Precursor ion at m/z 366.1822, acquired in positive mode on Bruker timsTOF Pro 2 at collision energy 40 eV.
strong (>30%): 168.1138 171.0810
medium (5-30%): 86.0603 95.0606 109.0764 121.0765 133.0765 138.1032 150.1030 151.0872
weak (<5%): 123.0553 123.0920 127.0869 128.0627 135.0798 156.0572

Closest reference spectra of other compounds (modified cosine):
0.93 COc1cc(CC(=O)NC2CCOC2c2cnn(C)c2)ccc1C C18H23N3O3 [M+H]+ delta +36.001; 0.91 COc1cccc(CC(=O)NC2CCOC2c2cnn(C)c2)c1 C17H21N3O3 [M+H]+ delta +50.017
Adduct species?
[M+H]+
Formulas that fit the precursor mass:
C19H28NO4P (-1.8 ppm), C21H23N3O3 (+2.7 ppm), C11H21F6N7 (-3.7 ppm); 53 CHNOPSFCl formulas within 10 ppm
Formula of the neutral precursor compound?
C21H23N3O3
Note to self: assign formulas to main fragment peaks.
171.0810 C12H11O+; 168.1138 C8H14N3O+; 150.1030 C8H12N3+
Functional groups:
amide, methoxy, benzene ring, pyrazole
Compound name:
2-(7-methoxynaphthalen-1-yl)-N-[(2R,3S)-2-(1-methyl-1H-pyrazol-4-yl)oxolan-3-yl]acetamide
Translate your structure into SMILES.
C(C(=O)NC1CCOC1c1cnn(C)c1)c1cccc2ccc(OC)cc12
